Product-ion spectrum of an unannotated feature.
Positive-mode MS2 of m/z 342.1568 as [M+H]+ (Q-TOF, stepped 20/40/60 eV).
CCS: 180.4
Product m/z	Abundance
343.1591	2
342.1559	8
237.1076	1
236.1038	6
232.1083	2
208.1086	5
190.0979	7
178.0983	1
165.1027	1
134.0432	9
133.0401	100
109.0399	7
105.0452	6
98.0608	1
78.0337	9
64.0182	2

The [M+H]+ assignment implies a neutral mass of 342.1568 - 1.0073 = 341.1495 Da.
Neutral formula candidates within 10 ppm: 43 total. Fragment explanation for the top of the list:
C14H20FN5O4 -1.2 ppm, 98%
C17H19N5O3 +2.2 ppm, 98%
C11H20N9O2P +5.2 ppm, 99%
C14H23N5O3S -7.7 ppm, 99%
Tied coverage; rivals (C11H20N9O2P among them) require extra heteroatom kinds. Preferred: C17H19N5O3, +2.2 ppm, RDBE 11.
Proposed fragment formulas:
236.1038 C11H14N3O3+, loss of C6H6N2
208.1086 C10H14N3O2+, loss of C7H6N2O
190.0979 C10H12N3O+, loss of C7H8N2O2
133.0401 C7H5N2O+, loss of C10H15N3O2
109.0399 C5H5N2O+, loss of C12H15N3O2
105.0452 C6H5N2+, loss of C11H15N3O3
78.0337 C5H4N+, loss of C12H16N4O3
ID: CC1CN(C(=O)c2ccc(C#N)n2C)CC(c2nc(C3CC3)no2)O1  FORMULA: C17H19N5O3
